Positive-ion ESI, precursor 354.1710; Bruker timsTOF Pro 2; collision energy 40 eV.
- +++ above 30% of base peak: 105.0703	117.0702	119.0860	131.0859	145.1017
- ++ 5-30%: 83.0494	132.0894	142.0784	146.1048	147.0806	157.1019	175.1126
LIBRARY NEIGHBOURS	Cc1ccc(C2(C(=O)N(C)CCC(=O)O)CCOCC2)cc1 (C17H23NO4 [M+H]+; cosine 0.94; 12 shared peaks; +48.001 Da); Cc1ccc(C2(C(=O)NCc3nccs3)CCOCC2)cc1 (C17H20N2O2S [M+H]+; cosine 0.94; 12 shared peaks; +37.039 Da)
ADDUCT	[M+H]+
CANDIDATE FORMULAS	C11H24FN7O3S (-2.3 ppm), C21H23NO4 (+2.9 ppm), C12H28N5O3PS (-3.7 ppm), C21H24ClN3 (-6.1 ppm), C10H24F4N5O2P (+9.5 ppm); 50 CHNOPSFCl formulas within 10 ppm
FORMULA	C21H23NO4
FRAGMENTS	175.1126 C12H15O+; 157.1019 C12H13+; 145.1017 C11H13+; 142.0784 C11H10+; 131.0859 C10H11+; 119.0860 C9H11+; 117.0702 C9H9+; 105.0703 C8H9+
SMILES	c1cc(C2(C(=O)Nc3cccc(CC(=O)O)c3)CCOCC2)ccc1C
